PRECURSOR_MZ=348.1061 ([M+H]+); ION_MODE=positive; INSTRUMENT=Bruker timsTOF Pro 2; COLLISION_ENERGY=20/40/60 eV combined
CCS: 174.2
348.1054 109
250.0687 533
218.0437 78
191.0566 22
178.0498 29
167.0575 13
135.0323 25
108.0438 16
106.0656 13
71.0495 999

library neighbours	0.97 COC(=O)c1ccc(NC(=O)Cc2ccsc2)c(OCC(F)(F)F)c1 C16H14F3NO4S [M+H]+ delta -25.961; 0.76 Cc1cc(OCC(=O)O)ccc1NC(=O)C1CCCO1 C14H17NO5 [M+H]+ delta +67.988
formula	C15H16F3NO5
fragments	250.0687 C10H11F3NO3+, 218.0437 C11H8NO4+, 71.0495 C4H7O+
smiles	COC(=O)c1ccc(NC(=O)C2CCCO2)c(OCC(F)(F)F)c1
